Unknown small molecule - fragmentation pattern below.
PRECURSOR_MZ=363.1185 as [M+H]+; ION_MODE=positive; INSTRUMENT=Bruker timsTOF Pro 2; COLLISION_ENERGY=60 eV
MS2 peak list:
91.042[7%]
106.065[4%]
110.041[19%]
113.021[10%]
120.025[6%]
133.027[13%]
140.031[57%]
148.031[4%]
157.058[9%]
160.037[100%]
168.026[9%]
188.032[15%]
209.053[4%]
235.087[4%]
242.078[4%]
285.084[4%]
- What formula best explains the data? C16H13F3N6O
- Report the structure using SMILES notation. c1(C)nc(C(F)(F)F)ccc1C(=O)NC(c1ccccc1)c1nnn[nH]1
- Name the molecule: 2-methyl-N-[phenyl(1H-1,2,3,4-tetrazol-5-yl)methyl]-6-(trifluoromethyl)pyridine-3-carboxamide
